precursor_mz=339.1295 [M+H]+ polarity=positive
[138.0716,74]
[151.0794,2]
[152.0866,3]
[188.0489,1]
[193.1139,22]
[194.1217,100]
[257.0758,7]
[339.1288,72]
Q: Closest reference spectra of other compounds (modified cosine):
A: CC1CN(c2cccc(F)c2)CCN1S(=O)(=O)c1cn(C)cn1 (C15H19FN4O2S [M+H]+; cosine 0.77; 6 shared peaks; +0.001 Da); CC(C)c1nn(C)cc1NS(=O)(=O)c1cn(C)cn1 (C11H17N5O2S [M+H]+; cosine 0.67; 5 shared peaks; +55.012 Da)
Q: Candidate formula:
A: C15H19FN4O2S
Q: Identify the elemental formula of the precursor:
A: C15H20FN4O2S+
Q: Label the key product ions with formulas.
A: 257.0758 C11H14FN2O2S+, 193.1139 C11H14FN2+, 152.0866 C9H11FN+, 138.0716 C8H9FN+
Q: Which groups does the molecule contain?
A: aniline nitrogen; sulfonamide; benzene ring; piperazine; pyrazole; aryl fluoride
Q: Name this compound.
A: 4-(3-fluorophenyl)-2-methyl-1-[(1-methyl-1H-pyrazol-4-yl)sulfonyl]piperazine
Q: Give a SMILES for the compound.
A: c1(F)cccc(N2CCN(S(=O)(=O)c3cnn(C)c3)C(C)C2)c1
Q: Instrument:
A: Bruker timsTOF Pro 2
Q: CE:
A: 20 eV
Q: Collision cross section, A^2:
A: 176.1
